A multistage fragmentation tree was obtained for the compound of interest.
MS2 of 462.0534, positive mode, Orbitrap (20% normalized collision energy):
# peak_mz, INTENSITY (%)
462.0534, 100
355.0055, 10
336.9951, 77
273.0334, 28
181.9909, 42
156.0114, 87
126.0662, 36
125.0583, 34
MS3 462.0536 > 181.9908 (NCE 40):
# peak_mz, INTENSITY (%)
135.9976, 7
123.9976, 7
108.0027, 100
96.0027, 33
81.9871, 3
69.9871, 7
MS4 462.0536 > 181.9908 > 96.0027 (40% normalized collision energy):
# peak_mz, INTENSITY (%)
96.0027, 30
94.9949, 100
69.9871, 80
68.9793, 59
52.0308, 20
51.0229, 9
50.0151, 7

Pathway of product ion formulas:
C18H16N5O6S2+ -(C11H12N4O3S)-> C7H4NO3S+ -(C2NO3)-> C5H4S+
Which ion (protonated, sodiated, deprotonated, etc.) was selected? [M+H]+. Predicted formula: C18H15N5O6S2. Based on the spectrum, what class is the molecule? Benzenesulfonamides. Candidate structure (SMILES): COc1nccnc1NS(=O)(=O)c1ccc(NC(=O)C=Cc2ccc([N+](=O)[O-])s2)cc1. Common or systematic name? Necrosulfonamide.
